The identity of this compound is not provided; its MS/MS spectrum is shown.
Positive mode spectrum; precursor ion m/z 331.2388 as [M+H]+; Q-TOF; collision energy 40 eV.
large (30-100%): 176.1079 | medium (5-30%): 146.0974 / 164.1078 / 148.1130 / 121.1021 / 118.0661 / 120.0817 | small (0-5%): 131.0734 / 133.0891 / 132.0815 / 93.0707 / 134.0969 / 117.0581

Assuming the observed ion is [M+H]+, M is 331.2388 - 1.0073 = 330.2315 Da.
There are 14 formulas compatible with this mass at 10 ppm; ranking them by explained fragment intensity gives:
C20H30N2O2 +2.4 ppm, 100%
C15H31ClN6 +5.0 ppm, 67%
C13H27FN8O +7.1 ppm, 35%
C15H28F2N6 -8.6 ppm, 25%
Most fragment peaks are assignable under C20H30N2O2, so it is kept (+2.4 ppm, RDBE 7).
Annotated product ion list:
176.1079 C11H14NO+, loss of C9H17NO
164.1078 C10H14NO+, loss of C10H17NO
148.1130 C10H14N+, loss of C10H17NO2
146.0974 C10H12N+, loss of C10H19NO2
121.1021 C9H13+, loss of C11H18N2O2
120.0817 C8H10N+, loss of C12H21NO2
118.0661 C8H8N+, loss of C12H23NO2
Product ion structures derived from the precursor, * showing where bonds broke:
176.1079 *Cc1ccccc1N1CCOCC1
164.1078 *c1ccccc1N1CCOCC1
Verdict: 3-cyclohexyl-N-{[2-(morpholin-4-yl)phenyl]methyl}propanamide, formula C20H30N2O2, SMILES c1cccc(N2CCOCC2)c1CNC(=O)CCC1CCCCC1.
